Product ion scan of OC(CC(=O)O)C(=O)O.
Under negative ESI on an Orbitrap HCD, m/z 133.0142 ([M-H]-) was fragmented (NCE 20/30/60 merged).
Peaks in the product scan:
115.0033  100 / 71.0134  59 / 133.0139  34 / 72.9927  15 / 43.0185  9 / 89.0240  7 / 41.0029  4
